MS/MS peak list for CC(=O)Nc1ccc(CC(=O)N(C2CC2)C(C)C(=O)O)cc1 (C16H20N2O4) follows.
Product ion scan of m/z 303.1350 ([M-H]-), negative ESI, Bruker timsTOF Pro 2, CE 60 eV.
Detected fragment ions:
73.030:92[C3H5O2-] 100.041:8[C4H6NO2-] 103.043:34[C7H5N-] 104.050:4[C7H6N-] 106.065:3[C7H8N-] 128.072:34[C6H10NO2-] 131.037:100 147.065:5 174.056:31[C10H8NO2-] 174.067:6
